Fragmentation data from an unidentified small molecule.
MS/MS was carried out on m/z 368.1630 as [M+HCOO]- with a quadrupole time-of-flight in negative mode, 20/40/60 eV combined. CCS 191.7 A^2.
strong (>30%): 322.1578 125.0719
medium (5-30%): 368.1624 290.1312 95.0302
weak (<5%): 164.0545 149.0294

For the [M+HCOO]- case the neutral comes to 368.1630 - 44.9982 = 323.1648 Da.
Of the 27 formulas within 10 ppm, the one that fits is C16H22FN3O3 (+0.9 ppm, RDBE 7).
Fragment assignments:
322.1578 C16H21FN3O3-, loss of formic acid from the adduct (CH2O2)
290.1312 C15H17FN3O2-, loss of C2H6O3
125.0719 C6H9N2O-, loss of C11H14FNO4
95.0302 C6H4F-, loss of C11H19N3O5
Q: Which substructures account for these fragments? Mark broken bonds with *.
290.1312 *C(=O)N1CCCC(NC(=O)NC(C)c2ccc(F)cc2)C1
95.0302 *c1ccc(F)cc1
The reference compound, COC(=O)N1CCCC(NC(=O)NC(C)c2ccc(F)cc2)C1, has the formula C16H22FN3O3.
